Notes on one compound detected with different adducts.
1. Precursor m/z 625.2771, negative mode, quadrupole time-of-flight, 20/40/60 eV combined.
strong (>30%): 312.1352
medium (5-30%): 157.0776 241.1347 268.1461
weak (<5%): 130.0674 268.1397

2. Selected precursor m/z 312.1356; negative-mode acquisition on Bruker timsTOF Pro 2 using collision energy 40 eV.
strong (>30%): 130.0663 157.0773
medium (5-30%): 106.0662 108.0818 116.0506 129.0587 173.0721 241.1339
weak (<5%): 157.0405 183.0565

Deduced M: 313.1422 from 625.2771 as [2M-H]-; 313.1429 from 312.1356 as [M-H]-.
1. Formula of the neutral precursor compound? C17H19N3O3
2. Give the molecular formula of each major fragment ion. from the [2M-H]- precursor, 312.1352 C17H18N3O3-; 268.1461 C16H18N3O-; 157.0776 C10H9N2-
3. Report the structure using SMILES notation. Cc1ccccc1-n1cc(C(=O)NC(C)(C(=O)O)C2CC2)cn1
4. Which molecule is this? 2-cyclopropyl-2-{[1-(2-methylphenyl)-1H-pyrazol-4-yl]formamido}propanoic acid
